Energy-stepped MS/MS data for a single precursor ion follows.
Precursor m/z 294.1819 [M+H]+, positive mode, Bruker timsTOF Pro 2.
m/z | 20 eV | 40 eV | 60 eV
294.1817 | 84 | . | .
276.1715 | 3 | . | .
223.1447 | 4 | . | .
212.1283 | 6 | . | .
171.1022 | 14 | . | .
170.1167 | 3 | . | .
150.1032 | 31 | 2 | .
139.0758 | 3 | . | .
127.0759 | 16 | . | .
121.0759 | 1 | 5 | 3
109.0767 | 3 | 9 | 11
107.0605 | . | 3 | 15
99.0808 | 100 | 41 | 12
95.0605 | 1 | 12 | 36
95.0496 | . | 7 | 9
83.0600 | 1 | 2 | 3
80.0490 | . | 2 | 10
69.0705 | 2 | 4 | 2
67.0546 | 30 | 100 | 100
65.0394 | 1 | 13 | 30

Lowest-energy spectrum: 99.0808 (C6H11O+) on top. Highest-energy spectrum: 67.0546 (C5H7+) on top.
fragments: 171.1022 C9H15O3+, 150.1032 C8H12N3+, 127.0759 C7H11O2+, 109.0767 C6H9N2+, 107.0605 C6H7N2+, 99.0808 C6H11O+, 95.0605 C5H7N2+, 67.0546 C5H7+
formula: C15H23N3O3
smiles: C(=O)(N1CCOC(c2cnn(C)c2)C1)C1(COC)CCC1
name: 4-[1-(methoxymethyl)cyclobutanecarbonyl]-2-(1-methyl-1H-pyrazol-4-yl)morpholine
